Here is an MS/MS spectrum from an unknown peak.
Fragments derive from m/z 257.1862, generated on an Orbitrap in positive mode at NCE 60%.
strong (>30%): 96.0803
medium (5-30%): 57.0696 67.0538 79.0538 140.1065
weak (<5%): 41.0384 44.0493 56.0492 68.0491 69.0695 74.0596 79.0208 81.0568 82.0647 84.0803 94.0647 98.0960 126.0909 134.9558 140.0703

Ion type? [M+H]+
Which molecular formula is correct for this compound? C13H24N2O3
Which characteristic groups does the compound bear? secondary amine, carbamate, piperidine, morpholine
Predicted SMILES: CC(C)(C)OC(=O)N1CCC2(CC1)CNCCO2
